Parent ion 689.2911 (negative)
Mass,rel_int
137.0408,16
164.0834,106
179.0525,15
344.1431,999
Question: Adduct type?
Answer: [2M-H]-
Question: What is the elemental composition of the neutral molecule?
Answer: C18H20FN3O3
Question: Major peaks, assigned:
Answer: 164.0834 C8H10N3O-
Question: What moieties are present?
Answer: amide; phenol; benzene ring; aryl fluoride
Question: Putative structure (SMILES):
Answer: Cn1nc2c(cc1=O)CN(C(=O)CCCc1ccc(O)c(F)c1)CC2
Question: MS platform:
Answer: Bruker timsTOF Pro 2
Question: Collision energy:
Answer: 20/40/60 eV combined
Question: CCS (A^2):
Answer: 250.1
